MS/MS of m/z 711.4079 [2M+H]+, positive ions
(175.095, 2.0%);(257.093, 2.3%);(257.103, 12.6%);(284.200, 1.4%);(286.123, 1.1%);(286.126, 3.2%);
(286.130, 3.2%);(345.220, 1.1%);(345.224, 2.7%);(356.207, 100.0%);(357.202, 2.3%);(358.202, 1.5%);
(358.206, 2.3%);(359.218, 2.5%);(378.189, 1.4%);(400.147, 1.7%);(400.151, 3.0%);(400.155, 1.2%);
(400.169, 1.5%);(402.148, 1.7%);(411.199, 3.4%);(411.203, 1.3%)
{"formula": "C19H25N5O2", "fragments": "356.207 C19H26N5O2+, 286.130 C14H16N5O2+, 257.103 C13H13N4O2+", "smiles": "CCC(CC)N1CC(C(=O)Nc2cnn(Cc3ccccn3)c2)CC1=O", "instrument": "Bruker timsTOF Pro 2", "collision_energy": "40 eV", "ccs": "266.4"}
